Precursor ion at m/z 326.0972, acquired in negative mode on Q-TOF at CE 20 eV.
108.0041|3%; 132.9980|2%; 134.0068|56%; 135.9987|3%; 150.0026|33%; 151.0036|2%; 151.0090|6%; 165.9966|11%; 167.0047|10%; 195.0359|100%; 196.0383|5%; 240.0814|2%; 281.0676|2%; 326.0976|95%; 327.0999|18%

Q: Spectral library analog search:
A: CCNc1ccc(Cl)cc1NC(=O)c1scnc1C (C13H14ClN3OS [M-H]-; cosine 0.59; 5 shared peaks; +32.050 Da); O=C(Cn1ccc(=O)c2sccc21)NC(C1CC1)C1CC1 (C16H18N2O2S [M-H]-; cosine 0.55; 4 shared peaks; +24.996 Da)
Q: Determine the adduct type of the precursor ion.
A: [M-H]-
Q: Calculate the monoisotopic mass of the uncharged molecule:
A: 327.1041
Q: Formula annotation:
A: C17H17N3O2S
Q: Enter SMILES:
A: CCONC(=O)c1ccc(SCc2cn3ccccc3n2)cc1
